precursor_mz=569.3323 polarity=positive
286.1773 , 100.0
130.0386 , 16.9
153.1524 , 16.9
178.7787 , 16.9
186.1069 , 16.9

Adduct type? [2M+H]+. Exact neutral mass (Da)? 284.1637. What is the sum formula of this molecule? C16H20N4O. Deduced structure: Cc1ccc(C2CCCCN2C(=O)Nc2cn[nH]c2)cc1. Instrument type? Bruker timsTOF Pro 2. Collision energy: 40 eV. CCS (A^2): 239.6.
